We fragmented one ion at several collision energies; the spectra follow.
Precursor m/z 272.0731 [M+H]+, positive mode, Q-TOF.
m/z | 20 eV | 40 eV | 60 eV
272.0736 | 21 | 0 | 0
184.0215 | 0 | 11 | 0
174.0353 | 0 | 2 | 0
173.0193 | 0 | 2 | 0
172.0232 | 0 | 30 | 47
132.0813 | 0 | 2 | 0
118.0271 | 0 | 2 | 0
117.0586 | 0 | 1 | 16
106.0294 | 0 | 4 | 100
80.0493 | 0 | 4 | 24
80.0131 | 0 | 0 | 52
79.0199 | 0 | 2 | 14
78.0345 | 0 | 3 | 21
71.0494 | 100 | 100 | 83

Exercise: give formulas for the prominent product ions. 184.0215 C8H4F2NO2+; 80.0493 C5H6N+; 80.0131 C4H2NO+; 71.0494 C4H7O+. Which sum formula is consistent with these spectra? C12H11F2NO4. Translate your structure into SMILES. O=C(Nc1ccc2c(c1)OC(F)(F)O2)C1CCCO1.
